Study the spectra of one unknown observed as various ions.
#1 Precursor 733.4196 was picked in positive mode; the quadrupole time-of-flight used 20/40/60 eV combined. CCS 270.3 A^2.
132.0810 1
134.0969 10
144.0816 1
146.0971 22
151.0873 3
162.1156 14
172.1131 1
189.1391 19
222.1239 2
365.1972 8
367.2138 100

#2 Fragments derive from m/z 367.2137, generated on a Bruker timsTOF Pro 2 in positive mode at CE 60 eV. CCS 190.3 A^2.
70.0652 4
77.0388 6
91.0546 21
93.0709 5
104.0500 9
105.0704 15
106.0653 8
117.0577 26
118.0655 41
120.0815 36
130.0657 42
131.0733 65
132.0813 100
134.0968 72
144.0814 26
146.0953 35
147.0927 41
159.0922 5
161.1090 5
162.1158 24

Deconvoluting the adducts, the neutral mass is 366.2062 from 733.4196 as [2M+H]+; 366.2064 from 367.2137 as [M+H]+.
1. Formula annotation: C21H26N4O2
2. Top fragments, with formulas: from the [M+H]+ precursor, 134.0968 C9H12N+, 132.0813 C9H10N+, 131.0733 C9H9N+, 130.0657 C9H8N+, 118.0655 C8H8N+
3. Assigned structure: CNC(=O)c1cccc(NC(=O)C(C)N2CCN(C)c3ccccc3C2)c1
